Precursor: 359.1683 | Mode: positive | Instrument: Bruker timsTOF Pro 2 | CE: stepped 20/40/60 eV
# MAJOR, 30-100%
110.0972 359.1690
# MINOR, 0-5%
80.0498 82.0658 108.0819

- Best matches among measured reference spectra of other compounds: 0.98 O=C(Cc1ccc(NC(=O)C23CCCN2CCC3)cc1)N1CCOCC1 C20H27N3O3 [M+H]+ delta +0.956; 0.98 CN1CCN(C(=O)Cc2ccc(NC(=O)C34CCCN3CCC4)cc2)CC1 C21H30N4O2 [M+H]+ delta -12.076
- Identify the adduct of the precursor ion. [M+H]+
- What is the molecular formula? C16H21F3N4O2
- Enter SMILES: Cc1noc(C2(C(F)(F)F)CCN(C(=O)C34CCCN3CCC4)C2)n1
